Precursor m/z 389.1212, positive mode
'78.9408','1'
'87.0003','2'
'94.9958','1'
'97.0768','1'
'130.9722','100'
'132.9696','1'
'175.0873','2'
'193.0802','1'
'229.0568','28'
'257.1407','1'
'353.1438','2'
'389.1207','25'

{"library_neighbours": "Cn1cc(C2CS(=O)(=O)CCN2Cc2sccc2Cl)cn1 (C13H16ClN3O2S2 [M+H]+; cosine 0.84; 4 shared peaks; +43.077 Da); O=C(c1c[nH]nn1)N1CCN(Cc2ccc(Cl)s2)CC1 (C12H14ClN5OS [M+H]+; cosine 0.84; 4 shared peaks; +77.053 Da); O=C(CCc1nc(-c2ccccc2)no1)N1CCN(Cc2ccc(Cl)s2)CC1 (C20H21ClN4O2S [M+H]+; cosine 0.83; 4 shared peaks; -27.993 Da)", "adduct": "[M+H]+", "candidate_formulas": "C19H21ClN4OS (+3.8 ppm), C10H22F5N4O2PS (+4.6 ppm), C16H16F4N4O3 (-5.0 ppm), C12H22ClFN4O7 (-5.6 ppm); 159 CHNOPSFCl formulas within 10 ppm", "formula": "C19H21ClN4OS", "groups": "tertiary amine, benzene ring, piperazine, thiophene, pyrimidine, aryl chloride", "name": "2-({4-[(5-chlorothiophen-2-yl)methyl]piperazin-1-yl}methyl)-3-methyl-3,4-dihydroquinazolin-4-one", "smiles": "Cn1c(CN2CCN(Cc3ccc(Cl)s3)CC2)nc2ccccc2c1=O", "instrument": "Bruker timsTOF Pro 2", "collision_energy": "stepped 20/40/60 eV"}
